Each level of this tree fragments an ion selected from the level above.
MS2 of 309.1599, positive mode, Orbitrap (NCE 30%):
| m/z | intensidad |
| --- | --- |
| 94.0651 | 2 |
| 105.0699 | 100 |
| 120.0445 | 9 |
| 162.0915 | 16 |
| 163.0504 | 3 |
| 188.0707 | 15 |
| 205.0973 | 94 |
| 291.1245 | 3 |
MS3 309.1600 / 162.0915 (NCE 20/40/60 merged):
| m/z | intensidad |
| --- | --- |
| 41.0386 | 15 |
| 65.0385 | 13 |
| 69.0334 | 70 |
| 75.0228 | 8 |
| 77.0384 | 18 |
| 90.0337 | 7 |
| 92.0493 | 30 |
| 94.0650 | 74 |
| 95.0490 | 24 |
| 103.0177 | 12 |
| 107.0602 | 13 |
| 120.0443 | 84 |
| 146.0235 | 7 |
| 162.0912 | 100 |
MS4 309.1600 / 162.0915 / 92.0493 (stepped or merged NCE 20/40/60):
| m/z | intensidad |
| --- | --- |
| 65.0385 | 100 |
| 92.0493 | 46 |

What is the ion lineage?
C19H21N2O2+, minus C9H9NO gives C10H12NO+, minus C4H6O gives C6H6N+
Q: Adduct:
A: [M+H]+
Q: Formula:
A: C19H20N2O2
Q: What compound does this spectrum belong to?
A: 4-[(cyclopropylcarbonyl)amino]-N-(1-phenylethyl)benzamide
Q: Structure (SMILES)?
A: CC(NC(=O)c1ccc(NC(=O)C2CC2)cc1)c1ccccc1
